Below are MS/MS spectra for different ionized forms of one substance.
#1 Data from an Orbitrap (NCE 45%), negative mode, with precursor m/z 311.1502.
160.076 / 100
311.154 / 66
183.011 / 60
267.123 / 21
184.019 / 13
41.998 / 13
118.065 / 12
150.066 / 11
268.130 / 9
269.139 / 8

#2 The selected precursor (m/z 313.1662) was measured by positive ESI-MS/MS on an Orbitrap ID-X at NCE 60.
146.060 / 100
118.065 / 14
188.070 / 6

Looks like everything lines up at 312.1575 from 311.1502 as [M-H]-, 312.1589 from 313.1662 as [M+H]+ neutral.
Formula: C17H20N4O2
Fragments: from the [M-H]- precursor, 267.123 C15H15N4O-, 160.076 C10H10NO-, 150.066 C7H8N3O-, 118.065 C8H8N-, 41.998 CNO-
Smiles: CC(=O)N1CCc2cc(C(=O)Nc3c(C)c(C)nn3C)ccc21
